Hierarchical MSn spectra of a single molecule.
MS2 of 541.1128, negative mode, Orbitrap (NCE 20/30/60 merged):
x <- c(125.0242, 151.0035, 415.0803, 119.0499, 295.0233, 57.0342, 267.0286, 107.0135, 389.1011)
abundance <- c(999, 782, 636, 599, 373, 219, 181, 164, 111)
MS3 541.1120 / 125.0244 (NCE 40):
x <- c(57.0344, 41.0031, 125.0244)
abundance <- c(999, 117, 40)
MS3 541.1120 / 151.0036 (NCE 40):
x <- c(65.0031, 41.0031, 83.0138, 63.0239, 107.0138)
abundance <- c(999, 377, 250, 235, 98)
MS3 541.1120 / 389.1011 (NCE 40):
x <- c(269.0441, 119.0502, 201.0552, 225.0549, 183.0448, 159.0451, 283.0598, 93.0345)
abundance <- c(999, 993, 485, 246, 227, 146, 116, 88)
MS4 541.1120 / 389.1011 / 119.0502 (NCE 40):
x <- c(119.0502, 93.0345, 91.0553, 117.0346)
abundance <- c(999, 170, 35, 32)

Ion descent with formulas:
C30H21O10-, minus C24H16O7 gives C6H5O3-
C30H21O10-, minus C23H18O6 gives C7H3O4-
C30H21O10-, minus C7H4O4 gives C23H17O6-, minus C15H10O5 gives C8H7O-
1. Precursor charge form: [M-H]-
2. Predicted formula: C30H22O10
3. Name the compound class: Phenylpropanoids and polyketides > Flavonoids > Biflavonoids and polyflavonoids
4. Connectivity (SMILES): c1cc(O)ccc1C1Oc2cc(O)cc(O)c2C(=O)C1c1c(O)cc(O)c2c1OC(c1ccc(O)cc1)CC2=O
5. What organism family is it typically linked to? Clusiaceae
